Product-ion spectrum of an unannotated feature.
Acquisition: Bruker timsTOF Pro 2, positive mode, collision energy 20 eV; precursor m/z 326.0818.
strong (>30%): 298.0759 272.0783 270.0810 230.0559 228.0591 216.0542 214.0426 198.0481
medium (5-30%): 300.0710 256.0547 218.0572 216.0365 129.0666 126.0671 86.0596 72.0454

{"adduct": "[M+H]+", "formula": "C13H13ClFN5O2", "groups": "amide; benzene ring; morpholine; aryl fluoride; aryl chloride", "smiles": "O=C(Cn1cnnn1)N1CCOC(c2ccc(F)c(Cl)c2)C1", "name": "1-[2-(3-chloro-4-fluorophenyl)morpholin-4-yl]-2-(1H-1,2,3,4-tetrazol-1-yl)ethan-1-one"}
